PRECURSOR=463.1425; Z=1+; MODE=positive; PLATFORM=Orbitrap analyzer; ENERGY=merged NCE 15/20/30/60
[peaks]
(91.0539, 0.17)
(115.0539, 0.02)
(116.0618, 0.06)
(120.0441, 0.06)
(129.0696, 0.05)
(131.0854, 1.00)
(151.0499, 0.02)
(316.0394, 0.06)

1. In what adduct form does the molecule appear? [M+H]+
2. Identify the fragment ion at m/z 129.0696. C10H9+
3. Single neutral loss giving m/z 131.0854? C14H12N4O4S
4. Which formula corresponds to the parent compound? C24H22N4O4S
5. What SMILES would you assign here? O=C(NCc1ccc2c(c1)CCC2)c1ccc(NS(=O)(=O)c2ccc3[nH]c(=O)[nH]c3c2)cc1
